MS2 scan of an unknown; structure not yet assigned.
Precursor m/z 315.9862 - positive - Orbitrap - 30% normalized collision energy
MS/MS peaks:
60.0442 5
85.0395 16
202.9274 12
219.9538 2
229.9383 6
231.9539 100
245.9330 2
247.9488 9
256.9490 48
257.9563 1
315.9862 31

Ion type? [M+H]+. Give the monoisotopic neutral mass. 314.9789. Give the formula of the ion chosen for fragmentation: C9H11BrN5OS+. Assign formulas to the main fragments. 231.9539 C6H7BrN3S+, 229.9383 C6H5BrN3S+, 202.9274 C5H4BrN2S+, 85.0395 C3H5N2O+. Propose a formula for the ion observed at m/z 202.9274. C5H4BrN2S+. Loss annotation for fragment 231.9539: C3H4N2O. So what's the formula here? C9H10BrN5OS. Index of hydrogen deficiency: 7. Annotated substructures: aniline nitrogen; thioether; pyrimidine; aryl bromide. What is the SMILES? CSc1ncc(Br)c(NCc2nnc(C)o2)n1. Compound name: 5-bromo-N-[(5-methyl-1,3,4-oxadiazol-2-yl)methyl]-2-(methylsulfanyl)pyrimidin-4-amine.
